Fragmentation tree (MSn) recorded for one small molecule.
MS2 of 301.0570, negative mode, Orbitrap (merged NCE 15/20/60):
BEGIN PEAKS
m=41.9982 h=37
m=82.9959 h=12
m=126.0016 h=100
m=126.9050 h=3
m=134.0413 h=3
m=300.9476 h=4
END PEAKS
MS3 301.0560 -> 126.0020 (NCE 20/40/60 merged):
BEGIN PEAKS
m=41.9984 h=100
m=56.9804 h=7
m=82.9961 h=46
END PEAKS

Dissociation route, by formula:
C14H10FN4OS- -(C9H6FN3)-> C5H4NOS-
ADDUCT: [M-H]-
FORMULA: C14H11FN4OS
SMILES: O=C(NCc1cn(-c2ccc(F)cc2)nn1)c1cccs1
